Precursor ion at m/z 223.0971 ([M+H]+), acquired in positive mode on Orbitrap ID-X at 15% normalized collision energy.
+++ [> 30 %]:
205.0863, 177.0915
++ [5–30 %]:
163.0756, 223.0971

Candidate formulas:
C9H15FO5 (-2.4 ppm), C12H14O4 (+2.8 ppm), C13H10N4 (-3.3 ppm), C10H16F2OS (+3.7 ppm)
Formula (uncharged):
C12H14O4
Fragment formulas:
205.0863 C12H13O3+; 177.0915 C11H13O2+; 163.0756 C10H11O2+
What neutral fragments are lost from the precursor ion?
H2O (water) to 205.0863
Elucidated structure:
CC1=CC2=C(C)C(=O)C(C)(O)C(O)C2=CO1
